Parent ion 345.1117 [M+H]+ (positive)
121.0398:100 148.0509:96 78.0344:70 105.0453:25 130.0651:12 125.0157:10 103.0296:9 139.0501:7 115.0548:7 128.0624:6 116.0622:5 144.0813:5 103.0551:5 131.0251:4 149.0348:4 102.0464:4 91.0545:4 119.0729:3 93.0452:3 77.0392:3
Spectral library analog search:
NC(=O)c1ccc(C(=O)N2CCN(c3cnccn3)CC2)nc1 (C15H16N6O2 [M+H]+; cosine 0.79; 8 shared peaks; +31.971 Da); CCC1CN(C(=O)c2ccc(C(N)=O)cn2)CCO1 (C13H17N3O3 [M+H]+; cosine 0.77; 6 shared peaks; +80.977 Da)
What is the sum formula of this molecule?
C17H17ClN4O2
What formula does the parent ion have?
C17H18ClN4O2+
Which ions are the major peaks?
148.0509 C7H6N3O+, 121.0398 C6H5N2O+, 78.0344 C5H4N+
Give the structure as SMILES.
NC(=O)c1ccc(C(=O)N2CCNCC2c2ccccc2Cl)nc1
Which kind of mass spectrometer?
Bruker timsTOF Pro 2
Which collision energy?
60 eV
Collision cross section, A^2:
181.9
